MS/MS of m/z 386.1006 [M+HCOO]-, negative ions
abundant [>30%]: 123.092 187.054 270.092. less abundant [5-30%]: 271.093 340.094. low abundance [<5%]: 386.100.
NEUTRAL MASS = 341.1021
FORMULA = C12H18F3N3O3S
FRAGMENTS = 340.094 C12H17F3N3O3S-; 270.092 C11H16N3O3S-; 123.092 C7H11N2-
RDBE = 4
SMILES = CCn1nc(C)c(S(=O)(=O)N2CCC(O)(C(F)(F)F)C2)c1C
INSTRUMENT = Bruker timsTOF Pro 2
COLLISION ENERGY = stepped 20/40/60 eV
CCS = 183.3
